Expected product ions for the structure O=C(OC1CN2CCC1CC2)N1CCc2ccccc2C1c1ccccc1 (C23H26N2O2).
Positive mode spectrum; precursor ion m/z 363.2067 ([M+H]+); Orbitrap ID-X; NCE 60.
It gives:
110.097	999
82.065	907
115.054	737
193.102	696
105.034	592
178.078	392
81.070	302
91.054	239
56.050	135
42.034	118
55.054	102
158.060	96
